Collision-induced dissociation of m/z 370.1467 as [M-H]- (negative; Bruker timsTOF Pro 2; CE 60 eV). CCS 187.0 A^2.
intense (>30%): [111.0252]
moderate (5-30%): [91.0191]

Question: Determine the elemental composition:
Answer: C21H22FNO4
Question: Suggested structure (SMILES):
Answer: O=C(O)c1ccc(CCC(=O)N2CCC(Oc3ccc(F)cc3)CC2)cc1
